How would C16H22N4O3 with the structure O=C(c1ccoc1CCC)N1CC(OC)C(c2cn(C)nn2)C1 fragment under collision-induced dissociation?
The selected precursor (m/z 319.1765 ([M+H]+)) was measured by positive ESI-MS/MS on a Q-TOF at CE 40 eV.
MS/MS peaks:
msms = [(79.054, 8), (81.033, 4), (81.070, 11), (91.054, 12), (95.049, 3), (108.021, 2), (109.029, 14), (109.065, 7), (119.050, 6), (137.060, 100)]
CCS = 173.3
